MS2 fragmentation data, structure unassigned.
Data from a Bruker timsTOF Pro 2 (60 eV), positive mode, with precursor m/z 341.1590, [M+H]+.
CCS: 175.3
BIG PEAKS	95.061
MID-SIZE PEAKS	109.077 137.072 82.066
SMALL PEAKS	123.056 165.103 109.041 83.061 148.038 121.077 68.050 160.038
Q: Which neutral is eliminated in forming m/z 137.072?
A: C9H11F3N2
Q: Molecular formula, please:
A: C16H19F3N4O
Q: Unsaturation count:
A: 8
Q: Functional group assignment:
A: secondary amine, pyridine, pyrazole, trifluoromethyl
Q: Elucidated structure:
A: Cn1cc(C2OCCCC2NCc2ncccc2C(F)(F)F)cn1
